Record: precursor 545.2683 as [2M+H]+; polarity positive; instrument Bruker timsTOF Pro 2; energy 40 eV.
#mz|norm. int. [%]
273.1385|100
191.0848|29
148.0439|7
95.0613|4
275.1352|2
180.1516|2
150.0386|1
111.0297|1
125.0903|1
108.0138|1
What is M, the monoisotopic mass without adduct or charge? 272.1307. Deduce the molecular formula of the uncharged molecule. C11H20N4O2S. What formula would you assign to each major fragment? 191.0848 C7H15N2O2S+; 148.0439 C5H10NO2S+; 95.0613 C5H7N2+. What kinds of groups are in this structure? sulfonamide; pyrrolidine; pyrazole. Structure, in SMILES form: CC1CCN(S(=O)(=O)N(C)Cc2cnn(C)c2)C1.
